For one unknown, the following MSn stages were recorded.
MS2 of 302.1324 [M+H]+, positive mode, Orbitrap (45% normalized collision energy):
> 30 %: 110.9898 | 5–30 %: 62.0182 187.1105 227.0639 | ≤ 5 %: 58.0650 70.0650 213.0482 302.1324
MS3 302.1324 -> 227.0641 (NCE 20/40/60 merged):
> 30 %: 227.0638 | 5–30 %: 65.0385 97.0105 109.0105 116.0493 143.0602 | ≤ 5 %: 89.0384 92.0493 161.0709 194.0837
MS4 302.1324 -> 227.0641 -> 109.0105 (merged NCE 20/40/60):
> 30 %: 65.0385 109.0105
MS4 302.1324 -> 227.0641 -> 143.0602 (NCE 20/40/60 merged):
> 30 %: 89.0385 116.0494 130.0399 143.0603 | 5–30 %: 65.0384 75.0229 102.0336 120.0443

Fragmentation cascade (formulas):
C16H20N3OS+ -(C3H9NO)-> C13H11N2S+ -(C4H4S)-> C9H7N2+
FORMULA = C16H19N3OS
SMILES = CN1CCN(c2ccccc2NC(=O)c2cccs2)CC1
